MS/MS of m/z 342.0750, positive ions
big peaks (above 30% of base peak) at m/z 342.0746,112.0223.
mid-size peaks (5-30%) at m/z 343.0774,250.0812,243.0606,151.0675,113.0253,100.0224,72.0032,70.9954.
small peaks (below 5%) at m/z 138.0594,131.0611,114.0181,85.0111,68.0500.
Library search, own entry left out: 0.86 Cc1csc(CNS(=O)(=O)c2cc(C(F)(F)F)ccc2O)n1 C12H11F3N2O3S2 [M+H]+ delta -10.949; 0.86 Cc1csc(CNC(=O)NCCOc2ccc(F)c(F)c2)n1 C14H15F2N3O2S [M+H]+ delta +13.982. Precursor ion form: [M+H]+. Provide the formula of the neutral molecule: C14H16FN3O2S2. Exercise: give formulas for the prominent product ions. 250.0812 C12H13FN3S+; 243.0606 C10H12FN2O2S+; 151.0675 C8H8FN2+. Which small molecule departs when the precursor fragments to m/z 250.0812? C2H4O2S. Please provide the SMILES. c1cc(F)c(N2CCCS2(=O)=O)cc1NCc1nc(C)cs1. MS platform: Bruker timsTOF Pro 2. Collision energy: 20/40/60 eV combined. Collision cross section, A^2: 166.3.
